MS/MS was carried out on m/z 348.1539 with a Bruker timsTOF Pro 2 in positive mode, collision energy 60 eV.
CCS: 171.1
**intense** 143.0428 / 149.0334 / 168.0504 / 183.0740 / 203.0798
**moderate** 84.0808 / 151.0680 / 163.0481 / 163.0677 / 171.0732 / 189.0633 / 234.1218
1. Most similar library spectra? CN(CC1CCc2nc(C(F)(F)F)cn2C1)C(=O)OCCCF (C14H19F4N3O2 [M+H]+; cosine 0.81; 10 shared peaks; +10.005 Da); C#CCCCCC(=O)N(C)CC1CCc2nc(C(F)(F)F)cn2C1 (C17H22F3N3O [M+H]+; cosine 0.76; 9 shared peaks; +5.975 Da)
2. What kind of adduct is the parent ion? [M+H]+
3. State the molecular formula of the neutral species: C15H20F3N3O3
4. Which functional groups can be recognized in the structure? carbamate; imidazole; trifluoromethyl
5. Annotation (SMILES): O1CCC(OC(=O)N(C)CC2CCc3nc(C(F)(F)F)cn3C2)C1
6. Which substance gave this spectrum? oxolan-3-yl N-methyl-N-{[2-(trifluoromethyl)-5H,6H,7H,8H-imidazo[1,2-a]pyridin-6-yl]methyl}carbamate
